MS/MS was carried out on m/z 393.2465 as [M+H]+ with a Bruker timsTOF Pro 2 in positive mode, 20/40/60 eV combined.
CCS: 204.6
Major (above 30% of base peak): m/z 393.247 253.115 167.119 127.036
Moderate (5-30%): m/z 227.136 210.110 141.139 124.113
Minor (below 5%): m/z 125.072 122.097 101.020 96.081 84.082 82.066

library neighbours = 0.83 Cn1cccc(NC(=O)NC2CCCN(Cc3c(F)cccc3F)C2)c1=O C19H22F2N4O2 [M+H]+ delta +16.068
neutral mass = 392.2388
candidate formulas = C21H30F2N4O (+1.2 ppm), C21H38F2S2 (+2.4 ppm), C24H29FN4 (+4.1 ppm), C16H33FN6O2S (+5.7 ppm); 41 CHNOPSFCl formulas within 10 ppm
formula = C21H30F2N4O
rdbe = 8
smiles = C1CC(NC(=O)NC2CCN(Cc3ccc(F)c(F)c3)CC2)CCN1C1CC1
